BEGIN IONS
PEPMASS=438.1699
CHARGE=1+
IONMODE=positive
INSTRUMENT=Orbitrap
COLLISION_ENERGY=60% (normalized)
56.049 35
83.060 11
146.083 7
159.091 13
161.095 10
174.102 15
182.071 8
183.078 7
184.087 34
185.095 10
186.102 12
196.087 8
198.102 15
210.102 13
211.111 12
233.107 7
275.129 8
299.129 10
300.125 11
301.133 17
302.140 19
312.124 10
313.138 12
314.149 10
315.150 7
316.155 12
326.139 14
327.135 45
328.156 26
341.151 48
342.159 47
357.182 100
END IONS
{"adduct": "[M+H]+", "neutral_mass": "437.1634", "formula": "C21H23N7O2S", "fragments": "357.182 C21H21N6+; 342.159 C20H18N6+; 341.151 C20H17N6+; 328.156 C20H18N5+; 198.102 C12H12N3+; 186.102 C11H12N3+; 174.102 C10H12N3+; 159.091 C10H11N2+", "class": "Amines", "smiles": "c1c(Nc2nccc(N(C)c3ccc4c(C)n(C)nc4c3)n2)ccc(C)c1S(N)(=O)=O", "name": "Pazopanib"}
